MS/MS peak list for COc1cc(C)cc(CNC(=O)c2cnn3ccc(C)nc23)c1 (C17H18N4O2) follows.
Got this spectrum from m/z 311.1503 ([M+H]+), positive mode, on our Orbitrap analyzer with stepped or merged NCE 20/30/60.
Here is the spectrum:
311.1503:64[C17H19N4O2+] 268.1444:22 178.0610:999 160.0503:959[C8H6N3O+] 150.0658:83 135.0803:683[C9H11O+] 132.0552:95[C7H6N3+] 123.0549:27 122.0708:40 105.0694:91[C8H9+] 105.0443:179 103.0538:41[C8H7+] 95.0487:22 91.0540:52[C7H7+] 79.0538:82[C6H7+] 78.0334:34
